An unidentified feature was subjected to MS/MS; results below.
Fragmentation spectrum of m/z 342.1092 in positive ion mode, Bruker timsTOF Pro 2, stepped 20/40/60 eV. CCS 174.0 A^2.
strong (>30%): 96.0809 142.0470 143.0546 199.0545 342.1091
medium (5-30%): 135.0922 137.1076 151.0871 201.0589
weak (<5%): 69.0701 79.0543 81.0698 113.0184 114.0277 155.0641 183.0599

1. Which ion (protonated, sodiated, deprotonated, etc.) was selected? [M+H]+
2. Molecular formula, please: C15H17F2N3O2S
3. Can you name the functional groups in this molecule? aniline nitrogen, sulfonamide, benzene ring, imidazole, aryl fluoride
4. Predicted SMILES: CC1CCCc2nc(S(=O)(=O)N(C)c3ccc(F)c(F)c3)cn21
